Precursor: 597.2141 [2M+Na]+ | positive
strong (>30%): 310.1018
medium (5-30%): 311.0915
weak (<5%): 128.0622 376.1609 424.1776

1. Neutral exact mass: 287.1126
2. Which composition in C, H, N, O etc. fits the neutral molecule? C12H21N3OS2
3. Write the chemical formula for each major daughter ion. 310.1018 C12H21N3NaOS2+
4. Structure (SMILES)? CC(C)(O)CSc1nnc(NC2CCCCC2)s1
5. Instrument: Bruker timsTOF Pro 2
6. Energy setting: 40 eV
7. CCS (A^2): 244.9
